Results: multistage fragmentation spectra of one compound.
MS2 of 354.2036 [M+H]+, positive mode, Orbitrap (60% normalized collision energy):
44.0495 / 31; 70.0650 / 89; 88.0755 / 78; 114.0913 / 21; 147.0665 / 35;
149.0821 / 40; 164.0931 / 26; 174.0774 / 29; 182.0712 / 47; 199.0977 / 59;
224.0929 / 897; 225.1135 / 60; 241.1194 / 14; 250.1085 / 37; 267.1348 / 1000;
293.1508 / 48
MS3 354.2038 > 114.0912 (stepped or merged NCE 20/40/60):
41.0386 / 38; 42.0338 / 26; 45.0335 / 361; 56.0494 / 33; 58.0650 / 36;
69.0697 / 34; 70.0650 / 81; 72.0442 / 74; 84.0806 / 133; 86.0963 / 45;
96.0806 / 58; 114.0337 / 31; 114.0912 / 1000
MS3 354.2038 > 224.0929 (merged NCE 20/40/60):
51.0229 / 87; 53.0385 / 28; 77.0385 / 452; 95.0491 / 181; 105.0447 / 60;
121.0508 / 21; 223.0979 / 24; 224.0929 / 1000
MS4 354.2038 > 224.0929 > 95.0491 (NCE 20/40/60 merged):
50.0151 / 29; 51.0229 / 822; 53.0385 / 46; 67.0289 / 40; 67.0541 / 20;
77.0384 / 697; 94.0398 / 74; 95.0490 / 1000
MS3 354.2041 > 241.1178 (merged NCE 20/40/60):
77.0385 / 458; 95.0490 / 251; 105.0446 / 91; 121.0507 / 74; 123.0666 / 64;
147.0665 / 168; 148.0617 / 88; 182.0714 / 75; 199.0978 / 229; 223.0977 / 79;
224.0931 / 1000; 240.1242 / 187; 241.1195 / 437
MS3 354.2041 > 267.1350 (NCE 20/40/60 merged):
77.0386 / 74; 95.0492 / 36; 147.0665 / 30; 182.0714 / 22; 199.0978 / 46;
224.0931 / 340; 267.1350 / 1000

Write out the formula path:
C18H24N7O+ -(C12H12N6)-> C6H12NO+
C18H24N7O+ -(C6H14N2O)-> C12H10N5+
C18H24N7O+ -(C6H11NO)-> C12H13N6+
C18H24N7O+ -(C4H9NO)-> C14H15N6+
Q: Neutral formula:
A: C18H23N7O
Q: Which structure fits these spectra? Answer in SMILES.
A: Cn1ncc2c(Nc3ccccc3)nc(N3CCN(CCO)CC3)nc21
